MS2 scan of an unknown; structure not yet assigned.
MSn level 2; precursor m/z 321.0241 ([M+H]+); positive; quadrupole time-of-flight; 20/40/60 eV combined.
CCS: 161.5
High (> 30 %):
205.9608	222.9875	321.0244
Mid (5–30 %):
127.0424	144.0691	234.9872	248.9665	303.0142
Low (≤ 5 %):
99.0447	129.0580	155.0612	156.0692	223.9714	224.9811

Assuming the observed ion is [M+H]+, M is 321.0241 - 1.0073 = 320.0168 Da.
Allowing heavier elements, C14H13BrN2O2 fits at +2.4 ppm (RDBE 9).
Explaining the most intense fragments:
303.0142 C14H12BrN2O+, loss of water (H2O)
248.9665 C10H6BrN2O+, loss of C4H8O
234.9872 C10H8BrN2+, loss of C4H6O2
222.9875 C9H8BrN2+, loss of C5H6O2
205.9608 C9H5BrN+, loss of C5H9NO2
156.0692 C10H8N2+, loss of C4H6BrO2
144.0691 C9H8N2+, loss of C5H6BrO2
127.0424 C9H5N+, loss of C5H9BrNO2
99.0447 C5H7O2+, loss of C9H7BrN2
Here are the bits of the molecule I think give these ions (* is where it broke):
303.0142 *CCC(C*)C(=O)Nc1nccc2cc(Br)ccc12
248.9665 *C(=O)Nc1nccc2cc(Br)ccc12
222.9875 *Nc1nccc2cc(Br)ccc12
205.9608 *c1nccc2cc(Br)ccc12
Our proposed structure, O=C(Nc1nccc2cc(Br)ccc12)C1CCOC1, matches the formula C14H13BrN2O2.
